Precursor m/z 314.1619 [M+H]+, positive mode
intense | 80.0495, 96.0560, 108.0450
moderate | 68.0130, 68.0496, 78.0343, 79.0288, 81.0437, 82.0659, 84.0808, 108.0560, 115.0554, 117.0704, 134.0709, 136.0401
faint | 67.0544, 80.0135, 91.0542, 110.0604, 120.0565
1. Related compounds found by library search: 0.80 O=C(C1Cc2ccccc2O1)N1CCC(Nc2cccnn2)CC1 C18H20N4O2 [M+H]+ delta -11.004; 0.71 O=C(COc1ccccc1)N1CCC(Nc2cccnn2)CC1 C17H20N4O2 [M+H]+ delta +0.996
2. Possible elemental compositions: C11H22F3N5S (-0.6 ppm), C16H19N5O2 (+2.4 ppm), C10H24ClN5O4 (+9.4 ppm), C13H20F5N3 (-9.9 ppm); 28 CHNOPSFCl formulas within 10 ppm
3. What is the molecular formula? C16H19N5O2
4. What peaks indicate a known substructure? 84.0808 = tetrahydropyridinium (piperidine type)
5. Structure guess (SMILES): c1cnnc(NC2CCN(C(=O)c3cc(C4CC4)no3)CC2)c1
6. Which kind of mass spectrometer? Bruker timsTOF Pro 2
7. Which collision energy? 60 eV
8. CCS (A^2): 174.4
